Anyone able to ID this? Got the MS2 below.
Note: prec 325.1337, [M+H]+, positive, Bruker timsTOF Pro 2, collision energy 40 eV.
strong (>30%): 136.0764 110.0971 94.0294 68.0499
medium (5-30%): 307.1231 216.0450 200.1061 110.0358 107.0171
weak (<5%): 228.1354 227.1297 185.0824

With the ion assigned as [M+H]+, the free molecule has mass 325.1337 - 1.0073 = 324.1264.
49 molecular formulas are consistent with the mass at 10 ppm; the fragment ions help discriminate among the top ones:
C12H14F2N8O +1.7 ppm, 100%
C9H15F3N8O2 -1.8 ppm, 100%
C14H20N4O3S +2.5 ppm, 100%
C12H25N2O4PS -2.6 ppm, 100%
Coverage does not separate C14H20N4O3S from C12H14F2N8O; the formula is C14H20N4O3S (+2.5 ppm, RDBE 7).
Going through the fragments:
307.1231 C14H19N4O2S+, loss of water (H2O)
136.0764 C8H10NO+, loss of C6H11N3O2S
110.0971 C7H12N+, loss of C7H9N3O3S
110.0358 C4H4N3O+, loss of C10H17NO2S
107.0171 C3H7O2S+, loss of C11H14N4O
94.0294 C5H4NO+, loss of C9H17N3O2S
68.0499 C4H6N+, loss of C10H15N3O3S
Candidate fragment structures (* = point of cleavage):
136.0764 *C(=O)c1cccn1C(C)C
110.0971 *c1cccn1C(C)C
110.0358 *C(=O)Nc1ccn(*)n1
107.0171 *CCS(C)(=O)=O
Best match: CC(C)n1cccc1C(=O)Nc1ccn(CCS(C)(=O)=O)n1 [C14H20N4O3S]
